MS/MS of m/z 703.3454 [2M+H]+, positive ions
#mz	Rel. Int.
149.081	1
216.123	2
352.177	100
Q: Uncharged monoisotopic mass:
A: 351.1695
Q: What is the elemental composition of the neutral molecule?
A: C19H21N5O2
Q: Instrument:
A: Bruker timsTOF Pro 2
Q: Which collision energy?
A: stepped 20/40/60 eV
Q: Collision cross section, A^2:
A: 289.6
